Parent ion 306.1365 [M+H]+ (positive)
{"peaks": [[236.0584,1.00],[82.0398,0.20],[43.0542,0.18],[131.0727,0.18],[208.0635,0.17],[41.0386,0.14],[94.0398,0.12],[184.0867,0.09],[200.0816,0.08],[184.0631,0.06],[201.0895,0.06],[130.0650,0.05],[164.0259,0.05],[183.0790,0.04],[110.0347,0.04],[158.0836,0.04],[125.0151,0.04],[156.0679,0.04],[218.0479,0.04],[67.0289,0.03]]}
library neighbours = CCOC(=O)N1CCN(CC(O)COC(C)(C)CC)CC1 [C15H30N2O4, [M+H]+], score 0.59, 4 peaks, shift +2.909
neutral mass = 305.1295
formula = C16H20ClN3O
smiles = Cc1c(Cl)cccc1-n1ccnc(NCCC(C)C)c1=O
instrument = Orbitrap ID-X
collision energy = 60% (normalized)
